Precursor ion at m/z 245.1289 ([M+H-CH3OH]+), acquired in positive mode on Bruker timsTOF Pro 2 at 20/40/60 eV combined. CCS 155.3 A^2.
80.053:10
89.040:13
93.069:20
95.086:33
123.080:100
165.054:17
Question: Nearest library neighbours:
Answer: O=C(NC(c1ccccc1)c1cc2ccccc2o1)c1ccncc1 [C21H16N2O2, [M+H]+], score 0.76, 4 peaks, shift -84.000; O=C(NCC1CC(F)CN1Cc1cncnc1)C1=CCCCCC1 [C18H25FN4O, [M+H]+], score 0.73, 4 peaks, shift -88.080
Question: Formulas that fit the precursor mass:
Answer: C8H20N8OS (-0.9 ppm), C15H20N2O3 (+1.6 ppm), C13H22F2N2S (+2.4 ppm), C12H21FN2O4 (-2.5 ppm), C13H17FN6 (-7.4 ppm); 13 CHNOPSFCl formulas within 10 ppm
Question: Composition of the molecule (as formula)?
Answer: C15H20N2O3
Question: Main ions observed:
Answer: 123.080 C8H11O+; 95.086 C7H11+; 93.069 C7H9+
Question: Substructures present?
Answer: ester; amide; methoxy; pyridine
Question: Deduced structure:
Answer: COC(=O)C1CCCCCC1NC(=O)c1cccnc1
